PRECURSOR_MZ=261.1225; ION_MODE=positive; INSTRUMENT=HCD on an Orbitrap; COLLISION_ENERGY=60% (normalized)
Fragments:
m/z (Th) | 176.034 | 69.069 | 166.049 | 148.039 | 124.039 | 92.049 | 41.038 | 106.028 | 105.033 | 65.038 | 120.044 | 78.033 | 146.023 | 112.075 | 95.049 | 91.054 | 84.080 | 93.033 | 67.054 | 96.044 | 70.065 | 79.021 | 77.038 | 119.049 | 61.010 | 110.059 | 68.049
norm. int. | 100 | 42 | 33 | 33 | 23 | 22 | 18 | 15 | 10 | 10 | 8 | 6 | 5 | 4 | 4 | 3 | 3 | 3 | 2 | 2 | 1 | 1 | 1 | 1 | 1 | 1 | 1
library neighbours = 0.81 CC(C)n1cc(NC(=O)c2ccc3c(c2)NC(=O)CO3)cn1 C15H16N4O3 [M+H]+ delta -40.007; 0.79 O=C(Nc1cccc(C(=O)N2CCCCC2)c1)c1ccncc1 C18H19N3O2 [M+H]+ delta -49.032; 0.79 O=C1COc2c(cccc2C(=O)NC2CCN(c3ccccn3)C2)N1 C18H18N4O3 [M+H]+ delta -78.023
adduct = [M+H]+
formula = C14H16N2O3
precursor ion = C14H17N2O3+
fragments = 176.034 C9H6NO3+, 148.039 C8H6NO2+, 92.049 C6H6N+, 69.069 C5H9+, 41.038 C3H5+
smiles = O=C1COc2ccc(C(=O)N3CCCCC3)cc2N1
